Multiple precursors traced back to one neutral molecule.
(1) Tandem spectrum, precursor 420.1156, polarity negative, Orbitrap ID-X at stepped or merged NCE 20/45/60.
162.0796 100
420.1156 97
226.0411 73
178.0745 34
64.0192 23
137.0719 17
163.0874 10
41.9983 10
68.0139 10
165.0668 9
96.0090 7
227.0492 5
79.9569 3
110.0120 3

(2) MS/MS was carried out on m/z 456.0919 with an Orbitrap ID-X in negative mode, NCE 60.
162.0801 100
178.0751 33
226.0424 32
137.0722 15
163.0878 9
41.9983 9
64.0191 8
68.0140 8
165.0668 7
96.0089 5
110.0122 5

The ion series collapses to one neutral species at 421.1229 from 420.1156 as [M-H]-, 421.1225 from 456.0919 as [M+Cl]-.
Question: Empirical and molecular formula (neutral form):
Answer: C20H24ClN3O3S
Question: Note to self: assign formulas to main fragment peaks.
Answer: from the [M+Cl]- precursor, 163.0878 C9H11N2O-, 137.0722 C7H9N2O-, 68.0140 C3H2NO-, 64.0191 C4H2N-, 41.9983 CNO-
Question: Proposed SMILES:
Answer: c1(Cl)ccccc1CC1CCCN1S(=O)(=O)c1c[nH]c(C(=O)N2CCCC2)c1
